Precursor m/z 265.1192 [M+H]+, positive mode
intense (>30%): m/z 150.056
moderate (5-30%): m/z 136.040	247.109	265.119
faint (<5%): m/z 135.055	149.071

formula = C13H16N2O4
fragments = 247.109 C13H15N2O3+; 150.056 C8H8NO2+; 136.040 C7H6NO2+
smiles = c1(C(=O)NC2CC(C(=O)O)C2)ccc(C)nc1OC
instrument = Bruker timsTOF Pro 2
collision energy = 20 eV
